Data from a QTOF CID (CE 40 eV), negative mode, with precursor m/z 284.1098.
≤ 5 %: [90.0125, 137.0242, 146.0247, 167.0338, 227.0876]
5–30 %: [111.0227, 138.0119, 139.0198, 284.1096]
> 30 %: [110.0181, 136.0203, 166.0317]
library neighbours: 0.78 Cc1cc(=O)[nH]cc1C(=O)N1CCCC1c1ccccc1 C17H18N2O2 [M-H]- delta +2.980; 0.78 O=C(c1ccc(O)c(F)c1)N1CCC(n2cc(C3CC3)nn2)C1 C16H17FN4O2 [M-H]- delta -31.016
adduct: [M-H]-
formula: C17H16FNO2
smiles: O=C(c1ccc(O)cc1F)N1CC(Cc2ccccc2)C1
